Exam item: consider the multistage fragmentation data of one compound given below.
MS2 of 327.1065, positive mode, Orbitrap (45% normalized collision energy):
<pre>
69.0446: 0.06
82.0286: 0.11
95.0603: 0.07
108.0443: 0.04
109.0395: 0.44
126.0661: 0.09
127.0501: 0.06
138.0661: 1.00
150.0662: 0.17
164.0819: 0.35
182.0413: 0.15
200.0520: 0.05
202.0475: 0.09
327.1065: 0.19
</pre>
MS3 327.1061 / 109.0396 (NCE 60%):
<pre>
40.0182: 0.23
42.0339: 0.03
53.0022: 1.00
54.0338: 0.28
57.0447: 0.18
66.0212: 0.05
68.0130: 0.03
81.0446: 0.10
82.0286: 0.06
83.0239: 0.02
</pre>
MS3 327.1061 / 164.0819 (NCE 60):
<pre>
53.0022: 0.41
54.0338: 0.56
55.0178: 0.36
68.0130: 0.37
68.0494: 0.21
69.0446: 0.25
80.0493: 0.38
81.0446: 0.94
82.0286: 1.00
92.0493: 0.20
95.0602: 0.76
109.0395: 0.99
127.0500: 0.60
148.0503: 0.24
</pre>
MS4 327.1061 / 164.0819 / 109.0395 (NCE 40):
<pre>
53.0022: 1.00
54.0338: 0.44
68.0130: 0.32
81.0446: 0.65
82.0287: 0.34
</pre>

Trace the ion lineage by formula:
C14H14F3N4O2+, minus C9H9F3N2O gives C5H5N2O+
C14H14F3N4O2+, minus C6H4F3NO gives C8H10N3O+, minus C3H5N gives C5H5N2O+
Ion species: [M+H]+. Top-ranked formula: C14H13F3N4O2. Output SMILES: COc1ccnc(N2CC(Oc3ccnc(C(F)(F)F)c3)C2)n1.
